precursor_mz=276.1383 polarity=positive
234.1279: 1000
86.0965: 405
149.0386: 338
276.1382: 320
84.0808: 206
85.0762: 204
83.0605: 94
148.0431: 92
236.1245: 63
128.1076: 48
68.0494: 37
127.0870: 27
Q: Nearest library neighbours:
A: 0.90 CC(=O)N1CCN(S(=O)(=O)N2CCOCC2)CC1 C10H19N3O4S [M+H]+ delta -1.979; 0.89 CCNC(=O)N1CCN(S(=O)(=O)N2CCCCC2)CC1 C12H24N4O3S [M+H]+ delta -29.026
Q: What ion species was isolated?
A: [M+H]+
Q: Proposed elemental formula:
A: C11H21N3O3S
Q: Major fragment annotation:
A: 234.1279 C9H20N3O2S+; 149.0386 C4H9N2O2S+; 86.0965 C5H12N+
Q: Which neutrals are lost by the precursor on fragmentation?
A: C2H2O (ketene) to 234.1279
Q: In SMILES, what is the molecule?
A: CC(=O)N1CCN(S(=O)(=O)N2CCCCC2)CC1
Q: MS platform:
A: Bruker timsTOF Pro 2
Q: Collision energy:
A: 20/40/60 eV combined
Q: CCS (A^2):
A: 159.6
